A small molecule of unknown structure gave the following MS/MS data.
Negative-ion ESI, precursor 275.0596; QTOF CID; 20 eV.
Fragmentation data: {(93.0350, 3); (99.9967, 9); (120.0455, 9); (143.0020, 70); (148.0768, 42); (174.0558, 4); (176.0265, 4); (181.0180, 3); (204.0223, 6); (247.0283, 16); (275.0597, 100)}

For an [M-H]- ion, the uncharged species has mass 275.0596 + 1.0073 = 276.0669 Da.
Taking C14H13ClN2O2 from the 46 candidates at 10 ppm (+1.2 ppm error, RDBE 9).
Fragment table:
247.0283 C12H8ClN2O2-, loss of ethylene (C2H4)
174.0558 C10H8NO2-, loss of C4H4ClN
148.0768 C9H10NO-, loss of C5H2ClNO
143.0020 C5H4ClN2O-, loss of C9H8O
120.0455 C7H6NO-, loss of C7H6ClNO
99.9967 C4H3ClN-, loss of C10H9NO2
93.0350 C6H5O-, loss of C8H7ClN2O
These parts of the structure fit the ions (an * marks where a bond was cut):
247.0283 *Oc1ccccc1C(*)NC(=O)c1cc(Cl)c[nH]1
174.0558 *C(=O)NC1CCOc2ccccc21
148.0768 *NC1CCOc2ccccc21
143.0020 *NC(=O)c1cc(Cl)c[nH]1
This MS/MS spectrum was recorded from O=C(NC1CCOc2ccccc21)c1cc(Cl)c[nH]1, which has the formula C14H13ClN2O2.
